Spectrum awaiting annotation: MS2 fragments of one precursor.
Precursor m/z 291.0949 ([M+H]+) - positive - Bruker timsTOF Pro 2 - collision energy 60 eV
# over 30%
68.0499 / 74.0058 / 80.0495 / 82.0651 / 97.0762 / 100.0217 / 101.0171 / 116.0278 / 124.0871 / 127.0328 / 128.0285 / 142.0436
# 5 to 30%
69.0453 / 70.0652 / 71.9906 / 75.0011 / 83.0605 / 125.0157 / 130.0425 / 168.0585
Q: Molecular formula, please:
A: C10H18N4O2S2
Q: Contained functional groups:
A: tertiary amine; aniline nitrogen; piperazine
Q: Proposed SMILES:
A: c1(C)nsc(N2CCN(CCS(C)(=O)=O)CC2)n1
